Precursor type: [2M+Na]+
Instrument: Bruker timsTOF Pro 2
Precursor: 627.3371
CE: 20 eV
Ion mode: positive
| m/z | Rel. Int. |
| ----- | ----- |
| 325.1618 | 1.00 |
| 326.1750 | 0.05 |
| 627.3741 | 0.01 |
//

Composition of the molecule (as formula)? C16H22N4O2.
